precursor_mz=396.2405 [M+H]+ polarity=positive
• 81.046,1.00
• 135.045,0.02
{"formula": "C22H29N5O2", "fragments": "81.046 C4H5N2+", "smiles": "COc1ccccc1-c1nc(C2CCN(Cc3cnn(C(C)(C)C)c3)CC2)no1", "instrument": "Bruker timsTOF Pro 2", "collision_energy": "60 eV", "ccs": "196.4"}
